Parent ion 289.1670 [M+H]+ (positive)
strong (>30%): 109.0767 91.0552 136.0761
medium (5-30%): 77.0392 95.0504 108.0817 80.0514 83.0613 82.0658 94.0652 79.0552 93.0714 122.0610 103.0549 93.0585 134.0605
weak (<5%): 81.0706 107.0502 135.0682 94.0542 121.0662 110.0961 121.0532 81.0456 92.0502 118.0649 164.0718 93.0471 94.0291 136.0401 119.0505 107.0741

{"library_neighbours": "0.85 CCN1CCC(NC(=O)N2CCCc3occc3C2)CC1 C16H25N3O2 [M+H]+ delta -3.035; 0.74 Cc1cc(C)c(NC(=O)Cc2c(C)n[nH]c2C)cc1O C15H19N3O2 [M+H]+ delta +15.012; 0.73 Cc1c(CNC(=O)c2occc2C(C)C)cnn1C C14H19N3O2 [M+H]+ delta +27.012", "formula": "C15H20N4O2", "fragments": "136.0761 C8H10NO+, 109.0767 C6H9N2+, 91.0552 C7H7+", "smiles": "Cn1ccc(CCNC(=O)N2CCCc3occc3C2)n1", "instrument": "Bruker timsTOF Pro 2", "collision_energy": "60 eV"}
